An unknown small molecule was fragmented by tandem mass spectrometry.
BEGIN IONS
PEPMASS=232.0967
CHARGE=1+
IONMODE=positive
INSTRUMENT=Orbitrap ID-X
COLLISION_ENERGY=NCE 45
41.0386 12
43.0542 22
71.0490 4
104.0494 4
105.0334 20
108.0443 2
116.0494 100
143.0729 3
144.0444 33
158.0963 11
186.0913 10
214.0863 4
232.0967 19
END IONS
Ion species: [M+H]+. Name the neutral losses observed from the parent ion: H2O (water) to 214.0863; CH2O2 (formic acid (or H2O + CO)) to 186.0913; C4H8O2 (C4H8O2) to 144.0444. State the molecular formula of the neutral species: C13H13NO3. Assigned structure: CC(C)c1oc(-c2ccccc2)nc1C(=O)O.
